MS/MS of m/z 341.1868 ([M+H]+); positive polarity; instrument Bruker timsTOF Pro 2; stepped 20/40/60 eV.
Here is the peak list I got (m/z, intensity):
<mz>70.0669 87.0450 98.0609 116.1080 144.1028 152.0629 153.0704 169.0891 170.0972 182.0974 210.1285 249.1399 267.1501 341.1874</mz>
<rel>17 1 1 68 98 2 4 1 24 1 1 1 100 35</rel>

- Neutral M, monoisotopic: 340.1787
- Formula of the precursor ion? C20H25N2O3+
- Annotate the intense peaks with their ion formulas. 267.1501 C17H19N2O+; 170.0972 C12H12N+; 144.1028 C7H14NO2+; 116.1080 C6H14NO+; 70.0669 C4H8N+
- Label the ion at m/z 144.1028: C7H14NO2+
- What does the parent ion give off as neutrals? C3H6O2 (C3H6O2 (methyl acetate or propionic acid)) to 267.1501
- Based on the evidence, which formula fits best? C20H24N2O3
- Calculate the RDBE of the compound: 10
- Structural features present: ester; amide; secondary amine; benzene ring
- SMILES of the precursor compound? c1(-c2ccccc2)ccccc1NC(=O)CNC(C)(C)C(=O)OCC
